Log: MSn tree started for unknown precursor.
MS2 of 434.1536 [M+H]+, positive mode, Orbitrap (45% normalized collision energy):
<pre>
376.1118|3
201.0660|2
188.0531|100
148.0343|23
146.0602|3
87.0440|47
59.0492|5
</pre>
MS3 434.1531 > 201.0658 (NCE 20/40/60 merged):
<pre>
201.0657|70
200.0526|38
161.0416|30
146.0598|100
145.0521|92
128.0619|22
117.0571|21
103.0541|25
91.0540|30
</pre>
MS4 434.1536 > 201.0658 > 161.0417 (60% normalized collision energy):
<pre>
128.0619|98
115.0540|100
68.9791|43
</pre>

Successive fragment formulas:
C24H24N3O3S+ -(C13H15NOS)-> C11H9N2O2+
Q: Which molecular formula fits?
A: C24H23N3O3S
Q: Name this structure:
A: PHT-7.3
Q: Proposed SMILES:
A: c1ccc2c(=O)n(Cc3nc(-c4ccc(C)cc4)cs3)nc(CC3OCCCO3)c2c1
